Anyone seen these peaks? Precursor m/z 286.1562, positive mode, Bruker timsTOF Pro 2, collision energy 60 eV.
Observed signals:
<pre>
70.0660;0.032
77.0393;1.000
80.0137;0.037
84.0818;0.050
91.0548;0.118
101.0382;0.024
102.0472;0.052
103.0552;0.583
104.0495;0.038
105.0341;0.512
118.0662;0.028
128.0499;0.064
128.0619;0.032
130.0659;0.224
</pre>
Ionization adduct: [M+H]+. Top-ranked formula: C16H19N3O2. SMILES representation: CCC1CCN1C(=O)NCc1cc(-c2ccccc2)on1.
